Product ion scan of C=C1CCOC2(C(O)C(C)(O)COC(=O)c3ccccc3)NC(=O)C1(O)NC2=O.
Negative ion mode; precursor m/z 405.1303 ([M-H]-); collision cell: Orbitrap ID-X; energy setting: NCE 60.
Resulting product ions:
| m/z | rel. int. |
|---|---|
| 41.9981 | 79 |
| 70.0295 | 15 |
| 84.0087 | 41 |
| 96.0451 | 57 |
| 98.0243 | 48 |
| 108.0450 | 15 |
| 121.0291 | 72 |
| 123.0561 | 19 |
| 124.0400 | 100 |
| 136.0401 | 37 |
| 137.0352 | 26 |
| 151.0511 | 42 |
| 154.0505 | 18 |
| 166.0377 | 29 |
| 179.0458 | 36 |
